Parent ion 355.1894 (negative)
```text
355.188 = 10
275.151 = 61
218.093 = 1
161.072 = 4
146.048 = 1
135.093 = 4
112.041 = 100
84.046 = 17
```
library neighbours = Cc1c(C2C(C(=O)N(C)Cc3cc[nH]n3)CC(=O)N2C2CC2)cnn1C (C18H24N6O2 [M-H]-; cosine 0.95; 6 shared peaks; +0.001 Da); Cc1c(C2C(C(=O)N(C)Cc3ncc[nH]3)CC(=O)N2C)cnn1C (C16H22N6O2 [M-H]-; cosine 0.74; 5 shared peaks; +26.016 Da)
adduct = [M-H]-
candidate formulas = C18H24N6O2 (+1.7 ppm), C15H28ClF3N4 (+3.4 ppm), C13H24F4N6O (+5.3 ppm), C13H30FN4O4P (-6.2 ppm); 49 CHNOPSFCl formulas within 10 ppm
formula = C18H24N6O2
precursor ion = C18H23N6O2-
fragments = 275.151 C14H19N4O2-; 161.072 C9H9N2O-; 135.093 C8H11N2-; 112.041 C5H6NO2-; 84.046 C4H6NO-
smiles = Cc1c(C2C(C(=O)N(C)Cc3ncc[nH]3)CC(=O)N2C2CC2)cnn1C
instrument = Bruker timsTOF Pro 2
collision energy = 20/40/60 eV combined
ccs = 183.0
